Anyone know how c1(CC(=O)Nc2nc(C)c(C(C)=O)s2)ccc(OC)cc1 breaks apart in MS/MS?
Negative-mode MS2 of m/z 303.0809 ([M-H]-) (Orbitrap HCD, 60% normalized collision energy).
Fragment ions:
high, above 30% of base peak	113.018, 114.002, 155.029, 128.018, 112.010
mid, 5-30%	106.042, 71.991, 154.021
